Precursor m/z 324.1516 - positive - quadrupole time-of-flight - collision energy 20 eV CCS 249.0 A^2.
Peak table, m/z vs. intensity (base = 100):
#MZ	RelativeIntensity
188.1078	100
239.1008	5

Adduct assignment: [M+H]+. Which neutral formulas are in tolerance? C19H18FN3O (+2.9 ppm), C15H24ClF2NO2 (-6.3 ppm), C8H20F3N5O5 (+8.3 ppm); 36 CHNOPSFCl formulas within 10 ppm. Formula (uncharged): C19H18FN3O. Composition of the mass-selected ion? C19H19FN3O+. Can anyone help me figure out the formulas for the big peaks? 188.1078 C12H14NO+. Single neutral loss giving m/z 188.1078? C7H5FN2. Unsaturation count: 12. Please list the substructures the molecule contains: lactam, aniline nitrogen, nitrile, benzene ring, aryl fluoride. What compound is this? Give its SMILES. N#Cc1cc(F)ccc1NCc1ccc(CN2CCCC2=O)cc1.
